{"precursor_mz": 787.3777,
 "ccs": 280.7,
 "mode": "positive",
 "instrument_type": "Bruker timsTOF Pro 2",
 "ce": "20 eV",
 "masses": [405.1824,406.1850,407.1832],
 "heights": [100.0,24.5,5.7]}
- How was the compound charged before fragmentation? [2M+Na]+
- Enter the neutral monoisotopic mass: 382.1926
- What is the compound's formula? C19H30N2O4S
- Equivalents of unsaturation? 6
